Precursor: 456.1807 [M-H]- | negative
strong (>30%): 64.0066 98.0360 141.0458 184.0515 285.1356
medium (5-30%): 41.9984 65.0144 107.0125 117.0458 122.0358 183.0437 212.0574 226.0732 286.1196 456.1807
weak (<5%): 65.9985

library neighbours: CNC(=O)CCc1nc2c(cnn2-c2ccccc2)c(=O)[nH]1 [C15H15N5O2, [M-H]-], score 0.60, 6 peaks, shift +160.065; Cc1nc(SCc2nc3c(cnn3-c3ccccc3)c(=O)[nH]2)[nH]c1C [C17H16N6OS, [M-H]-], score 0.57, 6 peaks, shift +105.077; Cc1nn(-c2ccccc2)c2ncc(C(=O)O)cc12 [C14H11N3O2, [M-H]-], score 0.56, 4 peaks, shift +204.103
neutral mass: 457.1862
candidate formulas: C20H31N3O7S (-0.6 ppm), C22H32ClNO7 (+2.7 ppm), C24H23N7O3 (+3.8 ppm), C13H29Cl2F4N9 (+4.5 ppm); 92 CHNOPSFCl formulas within 5 ppm
formula: C24H23N7O3
diagnostic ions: 41.9984 = cyanate
smiles: O=C(Cn1cnc2c(nnn2-c2ccccc2)c1=O)NCc1ccccc1CN1CCCC1=O
instrument: Orbitrap ID-X, MSn scans merged into one pseudo-MS2
collision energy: stepped or merged NCE 20/30/40/60
